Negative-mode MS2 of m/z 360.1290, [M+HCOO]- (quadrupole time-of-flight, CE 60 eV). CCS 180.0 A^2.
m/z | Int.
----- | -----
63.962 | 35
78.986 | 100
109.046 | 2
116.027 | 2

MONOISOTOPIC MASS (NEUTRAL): 315.1304. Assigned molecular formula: C15H22FNO3S. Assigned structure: c1(F)ccc(CC(NC(=O)CCS(C)(=O)=O)C(C)C)cc1. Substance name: N-[1-(4-fluorophenyl)-3-methylbutan-2-yl]-3-methanesulfonylpropanamide.
